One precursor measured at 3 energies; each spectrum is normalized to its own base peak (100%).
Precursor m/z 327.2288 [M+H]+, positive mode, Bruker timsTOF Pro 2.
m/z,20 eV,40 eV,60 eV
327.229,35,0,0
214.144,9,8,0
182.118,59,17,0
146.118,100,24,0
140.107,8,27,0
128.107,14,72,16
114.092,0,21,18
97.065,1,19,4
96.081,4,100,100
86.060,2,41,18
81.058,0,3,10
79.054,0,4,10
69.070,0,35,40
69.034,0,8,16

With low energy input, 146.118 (C7H16NO2+) is the prominent product ion; with high energy input, 96.081 (C6H10N+) is.
Question: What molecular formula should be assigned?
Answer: C17H30N2O4
Question: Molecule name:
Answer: N-{4-[4-hydroxy-4-(methoxymethyl)piperidin-1-yl]-4-oxobutan-2-yl}cyclopentanecarboxamide
Question: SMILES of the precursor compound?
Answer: COCC1(O)CCN(C(=O)CC(C)NC(=O)C2CCCC2)CC1
